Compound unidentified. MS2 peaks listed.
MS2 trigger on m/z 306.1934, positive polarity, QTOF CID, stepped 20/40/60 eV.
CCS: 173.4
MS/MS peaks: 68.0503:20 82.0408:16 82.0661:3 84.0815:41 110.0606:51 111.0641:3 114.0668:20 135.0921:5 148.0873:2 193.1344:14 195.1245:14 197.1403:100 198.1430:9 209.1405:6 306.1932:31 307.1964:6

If [M+H]+ is correct, the neutral compound is 306.1934 - 1.0073 = 305.1861 Da.
Accurate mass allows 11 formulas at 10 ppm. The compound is C15H23N5O2 (+3.1 ppm, 7 rings plus double bonds).
Given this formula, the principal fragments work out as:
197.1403 C9H17N4O+, loss of C6H7NO
193.1344 C11H17N2O+, loss of C4H7N3O
114.0668 C4H8N3O+, loss of C11H16N2O
110.0606 C6H8NO+, loss of C9H16N4O
84.0815 C5H10N+, loss of C10H14N4O2; tetrahydropyridinium (piperidine type)
82.0408 C3H4N3+, loss of C12H20N2O2
68.0503 C4H6N+, loss of C11H18N4O2
Q: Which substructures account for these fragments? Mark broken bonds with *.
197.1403 *N1CCCCC1c1nc(COC)n[nH]1
193.1344 *C1CCCCN1Cc1c(C)noc1C
114.0668 *c1nc(COC)n[nH]1
110.0606 *Cc1c(C)noc1C
Conclusion: 1-[(3,5-dimethyl-1,2-oxazol-4-yl)methyl]-2-[3-(methoxymethyl)-1H-1,2,4-triazol-5-yl]piperidine, C15H23N5O2, COCc1n[nH]c(C2CCCCN2Cc2c(C)noc2C)n1.
